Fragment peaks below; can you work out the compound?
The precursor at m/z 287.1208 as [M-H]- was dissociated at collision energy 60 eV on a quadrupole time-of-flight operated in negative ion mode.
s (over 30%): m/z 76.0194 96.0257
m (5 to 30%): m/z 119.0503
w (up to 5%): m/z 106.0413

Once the [M-H]- adduct is accounted for, M = 287.1208 + 1.0073 = 288.1281 Da.
formula_candidates=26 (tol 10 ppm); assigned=C16H17FN2O2; error=+2.3 ppm; rdbe=9
Top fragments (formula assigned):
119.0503 C8H7O-, loss of C8H9FN2O
96.0257 C5H3FN-, loss of C11H13NO2
76.0194 C5H2N-, loss of C11H14FNO2
For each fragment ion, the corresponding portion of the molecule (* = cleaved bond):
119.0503 *CCc1ccc(O)cc1
96.0257 *c1cncc(F)c1
76.0194 *c1cncc(*)c1
Name: 5-fluoro-N-[4-(4-hydroxyphenyl)butan-2-yl]pyridine-3-carboxamide; Formula: C16H17FN2O2; SMILES: CC(CCc1ccc(O)cc1)NC(=O)c1cncc(F)c1
